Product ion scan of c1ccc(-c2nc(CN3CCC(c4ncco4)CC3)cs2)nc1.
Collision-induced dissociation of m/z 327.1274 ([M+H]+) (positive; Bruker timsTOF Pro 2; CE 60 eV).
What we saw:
70.9958;35.1 78.0342;10.6(C5H4N+) 82.0655;3.4(C5H8N+) 96.0816;6.3(C6H10N+) 105.0455;100.0(C6H5N2+) 122.0610;7.9(C7H8NO+) 131.0616;12.1(C8H7N2+) 175.0336;62.0(C9H7N2S+)
Collision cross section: 178.1
